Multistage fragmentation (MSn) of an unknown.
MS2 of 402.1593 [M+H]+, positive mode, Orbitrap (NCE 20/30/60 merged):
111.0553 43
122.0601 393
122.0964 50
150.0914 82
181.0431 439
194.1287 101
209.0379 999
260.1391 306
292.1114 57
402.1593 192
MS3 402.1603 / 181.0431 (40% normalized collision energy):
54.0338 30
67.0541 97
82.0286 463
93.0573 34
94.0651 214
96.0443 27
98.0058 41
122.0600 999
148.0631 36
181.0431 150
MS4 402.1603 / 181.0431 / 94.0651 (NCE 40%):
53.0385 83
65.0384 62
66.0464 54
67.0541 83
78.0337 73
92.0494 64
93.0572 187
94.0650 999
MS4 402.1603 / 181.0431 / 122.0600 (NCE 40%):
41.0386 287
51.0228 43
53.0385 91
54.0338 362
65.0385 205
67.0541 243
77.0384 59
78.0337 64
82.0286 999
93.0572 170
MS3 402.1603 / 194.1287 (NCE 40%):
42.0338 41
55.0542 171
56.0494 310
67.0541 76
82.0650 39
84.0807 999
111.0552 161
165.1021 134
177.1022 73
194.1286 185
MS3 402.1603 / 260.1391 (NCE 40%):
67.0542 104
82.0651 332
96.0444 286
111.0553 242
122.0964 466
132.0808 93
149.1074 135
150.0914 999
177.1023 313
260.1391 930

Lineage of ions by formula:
C19H24N5O3S+, minus C11H15N3O2 gives C8H9N2OS+, minus C2HNOS gives C6H8N+
C19H24N5O3S+, minus C11H15N3O2 gives C8H9N2OS+, minus CHNS gives C7H8NO+
C19H24N5O3S+, minus C9H8N2O2S gives C10H16N3O+
C19H24N5O3S+, minus C5H6N2OS gives C14H18N3O2+
1. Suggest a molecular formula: C19H23N5O3S
2. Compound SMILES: C(Oc1ccc(C)nn1)C1CCN(C(=O)CC2CSc3ncc(C)c(=O)n32)C1
